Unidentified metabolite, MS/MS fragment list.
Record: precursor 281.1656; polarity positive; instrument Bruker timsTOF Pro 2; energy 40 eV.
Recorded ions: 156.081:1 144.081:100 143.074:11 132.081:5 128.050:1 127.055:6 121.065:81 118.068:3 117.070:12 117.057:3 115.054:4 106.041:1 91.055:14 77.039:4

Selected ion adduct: [M+H]+
Determine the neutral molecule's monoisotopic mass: 280.1576
PRECURSOR_FORMULA: C18H21N2O+
Fragmentation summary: 144.081 C10H10N+, 143.074 C10H9N+, 132.081 C9H10N+, 127.055 C10H7+, 121.065 C8H9O+, 117.070 C9H9+, 115.054 C9H7+, 91.055 C7H7+
m/z 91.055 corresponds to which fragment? C7H7+
Which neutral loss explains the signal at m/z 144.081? C8H11NO
Notable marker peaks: 91.055 = benzyl/tropylium, 77.039 = phenyl
Predicted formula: C18H20N2O
What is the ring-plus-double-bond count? 10
Which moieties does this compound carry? methoxy, secondary amine, benzene ring, indole
Inferred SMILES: COc1cccc(CNCCc2c[nH]c3ccccc23)c1
